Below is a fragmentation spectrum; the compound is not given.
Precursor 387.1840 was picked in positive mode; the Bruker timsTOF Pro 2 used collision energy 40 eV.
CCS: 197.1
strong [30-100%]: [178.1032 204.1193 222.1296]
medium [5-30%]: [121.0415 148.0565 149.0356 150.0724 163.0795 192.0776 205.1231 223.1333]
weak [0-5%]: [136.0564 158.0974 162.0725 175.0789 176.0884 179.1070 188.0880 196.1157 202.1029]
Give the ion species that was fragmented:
[M+H]+
What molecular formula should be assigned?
C20H23FN4O3
Which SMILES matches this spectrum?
CC(NC(=O)c1ccc(C(N)=O)cn1)c1cc(F)ccc1N1CCC(O)CC1
Putative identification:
N2-{1-[5-fluoro-2-(4-hydroxypiperidin-1-yl)phenyl]ethyl}pyridine-2,5-dicarboxamide
